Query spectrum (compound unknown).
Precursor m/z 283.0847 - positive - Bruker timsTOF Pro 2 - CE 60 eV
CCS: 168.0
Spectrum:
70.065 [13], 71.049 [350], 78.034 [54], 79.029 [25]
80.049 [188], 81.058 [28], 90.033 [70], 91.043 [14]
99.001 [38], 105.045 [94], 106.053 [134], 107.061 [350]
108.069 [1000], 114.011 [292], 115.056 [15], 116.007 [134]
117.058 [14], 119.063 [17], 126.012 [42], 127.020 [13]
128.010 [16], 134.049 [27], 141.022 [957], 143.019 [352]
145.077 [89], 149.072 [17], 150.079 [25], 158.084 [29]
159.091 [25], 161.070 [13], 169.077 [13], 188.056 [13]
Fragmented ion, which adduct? [M+H]+
Formula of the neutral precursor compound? C13H15ClN2O3
In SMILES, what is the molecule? CC(=O)Nc1ccc(NC(=O)C2CCCO2)cc1Cl
